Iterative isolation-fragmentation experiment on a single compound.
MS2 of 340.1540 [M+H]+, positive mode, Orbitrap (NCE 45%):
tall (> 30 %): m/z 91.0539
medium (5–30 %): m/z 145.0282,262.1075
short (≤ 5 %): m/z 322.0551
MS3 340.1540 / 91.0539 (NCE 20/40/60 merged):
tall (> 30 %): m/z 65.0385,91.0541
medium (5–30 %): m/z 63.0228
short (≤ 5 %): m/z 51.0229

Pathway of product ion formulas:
C20H22NO4+, minus C13H15NO4 gives C7H7+
From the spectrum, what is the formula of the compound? C20H21NO4
Annotated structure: C(=O)(COc1cccc2c1CCN(Cc1ccccc1)C2=O)OCC
